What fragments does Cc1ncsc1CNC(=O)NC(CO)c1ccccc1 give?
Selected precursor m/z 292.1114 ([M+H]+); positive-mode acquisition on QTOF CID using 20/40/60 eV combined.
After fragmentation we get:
strong (>30%): 100.022 113.030 155.028
medium (5-30%): 103.055 112.022 121.065 172.054 292.112
CCS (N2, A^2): 171.8
